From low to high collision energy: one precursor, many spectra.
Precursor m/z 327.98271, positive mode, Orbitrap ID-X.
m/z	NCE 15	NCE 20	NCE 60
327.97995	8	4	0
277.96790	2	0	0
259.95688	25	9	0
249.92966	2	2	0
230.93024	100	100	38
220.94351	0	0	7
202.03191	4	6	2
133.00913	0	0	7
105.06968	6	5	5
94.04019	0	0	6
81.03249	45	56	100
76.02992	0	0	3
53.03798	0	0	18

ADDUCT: [M+H]+
FRAGMENTS: 259.95688 C8H7INO+; 230.93024 C7H4IO+; 53.03798 C4H5+
FORMULA: C12H10INO2
SMILES: O=C(NCc1ccco1)c1ccc(I)cc1
